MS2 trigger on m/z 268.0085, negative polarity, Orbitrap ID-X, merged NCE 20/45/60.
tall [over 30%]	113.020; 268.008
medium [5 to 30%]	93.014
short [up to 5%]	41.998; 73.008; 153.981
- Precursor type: [M-H]-
- Identify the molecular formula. C11H6ClF2N3O
- Top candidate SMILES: O=C(Nc1cnc(Cl)nc1)c1ccc(F)c(F)c1
